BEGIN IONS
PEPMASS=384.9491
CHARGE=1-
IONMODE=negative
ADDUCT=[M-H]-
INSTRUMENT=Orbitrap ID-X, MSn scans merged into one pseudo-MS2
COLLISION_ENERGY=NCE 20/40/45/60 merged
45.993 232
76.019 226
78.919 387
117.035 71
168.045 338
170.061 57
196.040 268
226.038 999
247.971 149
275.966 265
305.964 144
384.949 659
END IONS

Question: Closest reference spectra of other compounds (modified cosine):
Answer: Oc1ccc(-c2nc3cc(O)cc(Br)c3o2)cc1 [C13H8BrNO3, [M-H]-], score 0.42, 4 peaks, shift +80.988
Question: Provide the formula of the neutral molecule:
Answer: C13H11BrN2O5S
Question: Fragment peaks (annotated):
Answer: 78.919 Br-; 76.019 C5H2N-; 45.993 NO2-
Question: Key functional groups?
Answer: methoxy; aniline nitrogen; nitro; sulfonamide; benzene ring; aryl bromide
Question: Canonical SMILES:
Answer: COc1ccc(S(=O)(=O)Nc2ccc(Br)cc2)cc1[N+](=O)[O-]
